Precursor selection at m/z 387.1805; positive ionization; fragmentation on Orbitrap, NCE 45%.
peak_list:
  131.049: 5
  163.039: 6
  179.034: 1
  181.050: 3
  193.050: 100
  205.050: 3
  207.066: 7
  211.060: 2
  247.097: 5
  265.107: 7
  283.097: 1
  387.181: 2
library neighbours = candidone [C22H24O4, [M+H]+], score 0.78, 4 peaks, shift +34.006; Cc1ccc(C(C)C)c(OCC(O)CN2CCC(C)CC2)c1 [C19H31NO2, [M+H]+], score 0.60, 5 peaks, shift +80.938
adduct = [M+H]+
formula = C22H26O6
fragments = 265.107 C14H17O5+; 207.066 C11H11O4+; 193.050 C10H9O4+
class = Flavans
groups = ketone; alcohol; methoxy; benzene ring
smiles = COc1cc(OC)c2c(c1CC(O)C(C)(C)O)OC(c1ccccc1)CC2=O
name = 8-(2,3-dihydroxy-3-methylbutyl)-5,7-dimethoxy-2-phenyl-2,3-dihydrochromen-4-one
